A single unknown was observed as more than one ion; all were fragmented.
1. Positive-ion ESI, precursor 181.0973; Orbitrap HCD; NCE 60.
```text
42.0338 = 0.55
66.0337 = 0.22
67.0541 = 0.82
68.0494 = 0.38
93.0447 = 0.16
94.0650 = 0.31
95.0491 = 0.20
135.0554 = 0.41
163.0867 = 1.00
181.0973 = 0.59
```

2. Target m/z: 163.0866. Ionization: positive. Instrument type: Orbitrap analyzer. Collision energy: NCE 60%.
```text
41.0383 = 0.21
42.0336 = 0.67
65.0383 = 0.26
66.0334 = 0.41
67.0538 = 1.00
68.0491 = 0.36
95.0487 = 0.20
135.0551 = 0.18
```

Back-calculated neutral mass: 180.0900 from 181.0973 as [M+H]+, 180.0899 from 163.0866 as [M+H-H2O]+.
FORMULA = C9H12N2O2
FRAGMENTS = from the [M+H-H2O]+ precursor, 135.0551 C7H7N2O+, 41.0383 C3H5+
NAME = 1-METHYL-4,5,6,7-TETRAHYDRO-1H-INDAZOLE-3-CARBOXYLIC ACID
SMILES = Cn1nc(C(=O)O)c2c1CCCC2
